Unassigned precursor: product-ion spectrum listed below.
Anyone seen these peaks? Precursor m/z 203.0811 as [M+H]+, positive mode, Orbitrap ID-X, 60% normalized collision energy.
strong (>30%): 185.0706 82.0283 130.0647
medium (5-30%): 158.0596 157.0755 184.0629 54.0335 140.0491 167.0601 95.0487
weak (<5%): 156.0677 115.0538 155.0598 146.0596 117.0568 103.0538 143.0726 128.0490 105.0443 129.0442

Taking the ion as [M+H]+, the neutral mass is 203.0811 - 1.0073 = 202.0738 Da.
Candidates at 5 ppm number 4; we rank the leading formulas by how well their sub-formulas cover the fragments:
C11H10N2O2 -2.0 ppm, 97%
C6H11ClN6 +2.2 ppm, 4%
C8H14ClF3 +1.0 ppm, 0%
C6H10F4N2O +4.4 ppm, 0%
For C11H10N2O2, m/z 185.0706 corresponds to C11H9N2O+; C6H11ClN6 offers no such fragment.
Result: C11H10N2O2 explains the most MS/MS signal at -2.0 ppm, RDBE 8.
Proposed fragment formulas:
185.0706 C11H9N2O+, loss of water (H2O)
184.0629 C11H8N2O+, loss of H3O
167.0601 C11H7N2+, loss of two waters (H4O2)
158.0596 C10H8NO+, loss of CH3NO
157.0755 C10H9N2+, loss of CH2O2
156.0677 C10H8N2+, loss of CH3O2
155.0598 C10H7N2+, loss of CH4O2
Which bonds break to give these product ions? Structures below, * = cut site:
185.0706 *C1CCn2c1nc1ccccc1c2=O
184.0629 *C1CCn2c1nc1ccccc1c2=O
Biosynthetic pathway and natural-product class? Alkaloids / Anthranilic acid alkaloids / Quinazoline alkaloids
We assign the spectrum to Vasicinone, formula C11H10N2O2, SMILES O=c1c2ccccc2nc2n1CCC2O.
